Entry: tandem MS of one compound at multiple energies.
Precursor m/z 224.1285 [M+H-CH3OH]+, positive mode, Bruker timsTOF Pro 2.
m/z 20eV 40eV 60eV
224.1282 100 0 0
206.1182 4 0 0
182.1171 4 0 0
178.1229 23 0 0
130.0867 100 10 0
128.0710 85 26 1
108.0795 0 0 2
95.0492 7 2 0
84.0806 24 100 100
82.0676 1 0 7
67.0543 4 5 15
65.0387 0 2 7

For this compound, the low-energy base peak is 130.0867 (C6H12NO2+) and the high-energy base peak is 84.0806 (C5H10N+).
{"fragments": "178.1229 C11H16NO+; 130.0867 C6H12NO2+; 128.0710 C6H10NO2+; 84.0806 C5H10N+; 67.0543 C5H7+", "formula": "C13H21NO4", "smiles": "O=C(CC1(OC)CCC1)N1CCCCC1C(=O)O"}
